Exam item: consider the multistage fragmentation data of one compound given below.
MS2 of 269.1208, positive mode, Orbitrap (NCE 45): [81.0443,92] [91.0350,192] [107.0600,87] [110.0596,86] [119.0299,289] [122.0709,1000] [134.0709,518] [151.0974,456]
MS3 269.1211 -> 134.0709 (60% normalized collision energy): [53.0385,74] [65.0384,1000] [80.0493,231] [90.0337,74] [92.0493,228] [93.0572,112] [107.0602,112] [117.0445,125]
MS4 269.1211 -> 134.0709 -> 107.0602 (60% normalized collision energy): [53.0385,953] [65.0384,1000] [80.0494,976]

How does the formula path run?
C12H15F2N4O+ -(C5H7F2NO)-> C7H8N3+ -(CHN)-> C6H7N2+
Which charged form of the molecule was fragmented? [M+H]+
What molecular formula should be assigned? C12H14F2N4O
Identify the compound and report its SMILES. Nc1ncc2c(n1)CCN(C(=O)C1CC1C(F)F)C2
